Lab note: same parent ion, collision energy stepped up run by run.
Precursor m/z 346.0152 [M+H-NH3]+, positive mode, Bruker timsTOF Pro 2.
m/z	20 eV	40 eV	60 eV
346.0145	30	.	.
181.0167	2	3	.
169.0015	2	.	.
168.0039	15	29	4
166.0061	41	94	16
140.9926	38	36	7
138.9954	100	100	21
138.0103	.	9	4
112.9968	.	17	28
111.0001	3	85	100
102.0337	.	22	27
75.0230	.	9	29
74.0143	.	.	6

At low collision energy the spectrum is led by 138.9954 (C7H4ClO+); at high energy, 111.0001 (C6H4Cl+) takes over.
Question: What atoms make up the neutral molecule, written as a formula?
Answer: C16H12Cl2N4O2
Question: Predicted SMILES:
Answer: NC(=O)c1ccc(Cl)cc1NCc1noc(-c2cccc(Cl)c2)n1
